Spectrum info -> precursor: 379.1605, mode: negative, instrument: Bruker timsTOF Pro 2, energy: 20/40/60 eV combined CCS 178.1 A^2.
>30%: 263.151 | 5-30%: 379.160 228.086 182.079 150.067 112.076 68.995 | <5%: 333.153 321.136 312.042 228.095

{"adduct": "[M+HCOO]-", "neutral_mass": "334.1617", "candidate_formulas": "C14H21F3N4O2 (+1.9 ppm), C16H22N4O4 (-5.4 ppm), C17H18N8 (-9.4 ppm); 38 CHNOPSFCl formulas within 10 ppm", "formula": "C14H21F3N4O2", "name": "N-[2-(1-methyl-1H-pyrazol-4-yl)ethyl]-4-(2,2,2-trifluoro-1-hydroxyethyl)piperidine-1-carboxamide", "smiles": "n1(C)cc(CCNC(=O)N2CCC(C(O)C(F)(F)F)CC2)cn1"}
